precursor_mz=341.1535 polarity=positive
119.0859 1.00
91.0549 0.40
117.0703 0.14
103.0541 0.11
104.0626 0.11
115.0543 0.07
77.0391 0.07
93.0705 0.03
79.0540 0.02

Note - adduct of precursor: [M+H]+
Q: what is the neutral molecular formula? C16H24N2O4S
Best-matching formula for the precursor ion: C16H25N2O4S+
Major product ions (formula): 119.0859 C9H11+, 117.0703 C9H9+, 91.0549 C7H7+
Which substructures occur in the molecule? carboxylic acid, tertiary amine, sulfonamide, benzene ring, piperidine
Proper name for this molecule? 2-{4-[(2,6-dimethylphenyl)methanesulfonamido]piperidin-1-yl}acetic acid
Structure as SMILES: C(C(=O)O)N1CCC(NS(=O)(=O)Cc2c(C)cccc2C)CC1
Instrument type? Bruker timsTOF Pro 2
Which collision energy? 60 eV
Collision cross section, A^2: 177.4
